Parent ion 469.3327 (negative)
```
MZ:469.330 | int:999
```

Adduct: [M-H]-
Formula: C30H46O4
Instrument: Orbitrap ID-X
Collision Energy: NCE 20/60 merged
